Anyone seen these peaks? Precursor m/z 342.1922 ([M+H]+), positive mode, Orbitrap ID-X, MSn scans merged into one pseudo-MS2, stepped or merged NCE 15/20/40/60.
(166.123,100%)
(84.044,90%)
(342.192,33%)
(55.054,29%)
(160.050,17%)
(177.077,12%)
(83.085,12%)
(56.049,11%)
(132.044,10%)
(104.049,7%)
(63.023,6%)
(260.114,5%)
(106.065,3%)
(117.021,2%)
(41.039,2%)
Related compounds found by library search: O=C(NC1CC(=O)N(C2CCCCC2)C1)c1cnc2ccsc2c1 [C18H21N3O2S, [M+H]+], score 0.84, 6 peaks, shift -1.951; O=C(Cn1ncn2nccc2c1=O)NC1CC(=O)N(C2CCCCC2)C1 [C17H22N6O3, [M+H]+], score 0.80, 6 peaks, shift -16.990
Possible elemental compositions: C18H23N5O2 (-0.7 ppm), C10H27N7O4S (+1.2 ppm), C10H25ClFN9O (-1.6 ppm); 15 CHNOPSFCl formulas within 5 ppm
From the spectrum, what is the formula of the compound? C18H23N5O2
Q: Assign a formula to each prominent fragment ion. 177.077 C8H9N4O+; 166.123 C10H16NO+; 160.050 C8H6N3O+; 104.049 C7H6N+; 84.044 C4H6NO+; 83.085 C6H11+; 56.049 C3H6N+; 55.054 C4H7+
Functional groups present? amide; lactam; benzene ring
Any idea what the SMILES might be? Cn1nnc2cc(C(=O)NC3CC(=O)N(C4CCCCC4)C3)ccc21
